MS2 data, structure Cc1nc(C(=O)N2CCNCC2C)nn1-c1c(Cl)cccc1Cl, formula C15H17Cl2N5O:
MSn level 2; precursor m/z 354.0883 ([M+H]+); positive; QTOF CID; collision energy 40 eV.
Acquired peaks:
strong (>30%): 253.005 [C10H7Cl2N4+] 253.989 [C10H6Cl2N3O+] 297.032 [C12H11Cl2N4O+]
medium (5-30%): 184.967 212.963 337.063 [C15H15Cl2N4O+]
weak (<5%): 271.999 336.079 [C15H16Cl2N5+]
Collision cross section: 176.6
